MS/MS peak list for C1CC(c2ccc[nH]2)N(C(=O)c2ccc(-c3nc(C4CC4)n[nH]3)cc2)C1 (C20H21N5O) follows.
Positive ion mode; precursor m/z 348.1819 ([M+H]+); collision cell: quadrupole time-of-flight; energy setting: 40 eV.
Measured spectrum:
large (over 30%) | 212.0825 [C12H10N3O+], 184.0875 [C11H10N3+]
medium (5 to 30%) | 120.0810 [C8H10N+]
small (up to 5%) | 117.0452 [C7H5N2+], 103.0545 [C8H7+], 93.0700 [C7H9+], 80.0497 [C5H6N+]
Collision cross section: 195.2
